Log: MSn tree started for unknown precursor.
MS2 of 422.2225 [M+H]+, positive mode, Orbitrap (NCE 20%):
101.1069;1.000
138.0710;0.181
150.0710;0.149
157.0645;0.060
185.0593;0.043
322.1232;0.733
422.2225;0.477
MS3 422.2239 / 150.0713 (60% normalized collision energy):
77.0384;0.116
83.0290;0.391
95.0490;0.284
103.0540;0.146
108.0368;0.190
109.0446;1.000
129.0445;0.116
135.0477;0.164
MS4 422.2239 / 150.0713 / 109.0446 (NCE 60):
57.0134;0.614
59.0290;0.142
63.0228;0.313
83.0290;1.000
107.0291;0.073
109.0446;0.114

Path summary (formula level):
C25H29FN3O2+, minus C16H20N2O2 gives C9H9FN+, minus C2H3N gives C7H6F+
What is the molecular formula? C25H28FN3O2
Annotation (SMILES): c1(F)ccc(C(CNC(=O)COc2ccc3ccccc3c2)N2CCN(C)CC2)cc1
